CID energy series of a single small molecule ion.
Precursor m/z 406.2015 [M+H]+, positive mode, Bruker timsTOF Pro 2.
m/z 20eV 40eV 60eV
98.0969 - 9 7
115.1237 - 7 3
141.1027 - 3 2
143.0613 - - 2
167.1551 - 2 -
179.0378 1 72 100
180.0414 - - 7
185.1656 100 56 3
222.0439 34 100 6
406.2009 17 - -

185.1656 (C10H21N2O+) rules the low-energy spectrum, and 179.0378 (C9H8ClN2+) rules the high-energy one.
1. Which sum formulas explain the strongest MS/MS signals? 222.0439 C10H9ClN3O+, 185.1656 C10H21N2O+, 179.0378 C9H8ClN2+
2. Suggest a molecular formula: C20H28ClN5O2
3. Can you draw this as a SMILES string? CCCC(=O)NCC1CCCN(C(=O)NCc2nc3cccc(Cl)c3n2C)C1
